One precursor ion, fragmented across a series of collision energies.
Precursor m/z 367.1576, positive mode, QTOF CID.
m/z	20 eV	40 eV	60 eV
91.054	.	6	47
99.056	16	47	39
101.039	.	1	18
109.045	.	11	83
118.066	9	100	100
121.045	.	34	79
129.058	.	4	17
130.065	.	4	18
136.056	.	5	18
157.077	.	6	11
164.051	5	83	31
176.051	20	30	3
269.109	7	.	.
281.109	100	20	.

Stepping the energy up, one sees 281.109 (C17H14FN2O+) lose its lead to 118.066 (C8H8N+).
ADDUCT: [M+H]+
FRAGMENTS: 281.109 C17H14FN2O+; 176.051 C10H7FNO+; 164.051 C9H7FNO+; 157.077 C10H9N2+; 136.056 C8H7FN+; 130.065 C9H8N+; 118.066 C8H8N+; 109.045 C7H6F+
FORMULA: C20H19FN4O2
SMILES: O=C1NCCN1Cc1ccccc1NCc1ncc(-c2cccc(F)c2)o1
NAME: 1-{[2-({[5-(3-fluorophenyl)-1,3-oxazol-2-yl]methyl}amino)phenyl]methyl}imidazolidin-2-one
